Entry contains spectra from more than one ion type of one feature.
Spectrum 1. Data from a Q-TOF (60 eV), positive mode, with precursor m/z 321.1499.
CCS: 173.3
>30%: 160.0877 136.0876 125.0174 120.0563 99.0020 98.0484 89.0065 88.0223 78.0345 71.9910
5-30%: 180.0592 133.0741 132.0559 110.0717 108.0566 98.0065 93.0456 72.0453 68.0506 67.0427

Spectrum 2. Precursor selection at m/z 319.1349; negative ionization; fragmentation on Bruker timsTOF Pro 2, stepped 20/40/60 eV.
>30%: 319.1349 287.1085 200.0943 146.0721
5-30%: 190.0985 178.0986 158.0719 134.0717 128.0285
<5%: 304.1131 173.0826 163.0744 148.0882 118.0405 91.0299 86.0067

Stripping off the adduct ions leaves 320.1426 from 321.1499 as [M+H]+, 320.1422 from 319.1349 as [M-H]-.
Formula	C14H20N6OS
Fragments	from the [M+H]+ precursor, 160.0877 C9H10N3+; 136.0876 C7H10N3+; 125.0174 C5H5N2S+; 99.0020 C3H3N2S+; 78.0345 C5H4N+
Name	5-[(2S,4R)-2-(3-cyclopropyl-1H-1,2,4-triazol-5-yl)-4-methoxypyrrolidin-1-yl]-3-ethyl-1,2,4-thiadiazole
Smiles	CCc1nsc(N2CC(OC)CC2c2nc(C3CC3)n[nH]2)n1
